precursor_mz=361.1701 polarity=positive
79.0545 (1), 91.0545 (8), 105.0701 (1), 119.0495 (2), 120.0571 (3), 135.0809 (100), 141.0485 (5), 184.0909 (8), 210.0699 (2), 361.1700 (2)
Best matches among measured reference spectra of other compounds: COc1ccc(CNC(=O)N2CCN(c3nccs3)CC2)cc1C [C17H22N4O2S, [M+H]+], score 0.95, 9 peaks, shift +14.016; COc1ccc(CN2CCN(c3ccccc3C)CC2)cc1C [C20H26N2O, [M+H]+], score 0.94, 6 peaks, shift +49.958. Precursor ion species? [M+H]+. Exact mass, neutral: 360.1620. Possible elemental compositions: C18H24N4O2S (+2.3 ppm), C15H28ClF3N2S (+4.0 ppm), C10H20F4N8O2 (-4.8 ppm), C20H25ClN2O2 (+6.6 ppm); 73 CHNOPSFCl formulas within 10 ppm. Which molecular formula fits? C18H24N4O2S. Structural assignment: COc1ccc(CNC(=O)N2CCN(c3nc(C)cs3)CC2)cc1C. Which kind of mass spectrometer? Bruker timsTOF Pro 2. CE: stepped 20/40/60 eV. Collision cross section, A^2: 177.2.
